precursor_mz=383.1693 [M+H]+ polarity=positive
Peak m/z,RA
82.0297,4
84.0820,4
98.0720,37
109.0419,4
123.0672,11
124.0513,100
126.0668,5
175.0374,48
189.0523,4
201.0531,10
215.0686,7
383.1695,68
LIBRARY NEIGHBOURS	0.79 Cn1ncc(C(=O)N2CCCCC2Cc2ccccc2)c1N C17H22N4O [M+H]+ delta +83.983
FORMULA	C18H21F3N4O2
SMILES	FC(F)(F)Oc1ccc(CC2(C)CCCN2C(=O)c2cnn(C)c2N)cc1
INSTRUMENT	Bruker timsTOF Pro 2
COLLISION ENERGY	40 eV
CCS	182.6
